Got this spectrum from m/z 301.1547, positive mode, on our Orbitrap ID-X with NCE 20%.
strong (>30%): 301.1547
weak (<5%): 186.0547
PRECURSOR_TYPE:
[M+H]+
Possible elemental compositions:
C17H20N2O3 (+0.1 ppm), C9H22ClFN6O2 (-0.9 ppm), C12H20F4N2O2 (+4.4 ppm); 15 CHNOPSFCl formulas within 5 ppm
Determine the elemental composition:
C17H20N2O3
Which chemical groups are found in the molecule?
amide; methoxy; benzene ring; pyridine
Annotation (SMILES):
COc1ccc2nccc(C(=O)NCC3CCOCC3)c2c1
